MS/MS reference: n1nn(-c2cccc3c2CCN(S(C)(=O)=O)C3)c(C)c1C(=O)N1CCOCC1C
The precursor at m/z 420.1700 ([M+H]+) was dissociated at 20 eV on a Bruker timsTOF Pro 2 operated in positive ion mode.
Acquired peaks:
mzs = { 420.1703,392.1648,291.0904,293.0966,251.0859,364.1696,319.0871,128.0710 };
intensities = { 999,413,257,225,88,85,77,49 };
annotation = ["C19H26N5O4S+","","C13H15N4O2S+","","","","C14H15N4O3S+","C6H10NO2+"]
CCS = 198.2
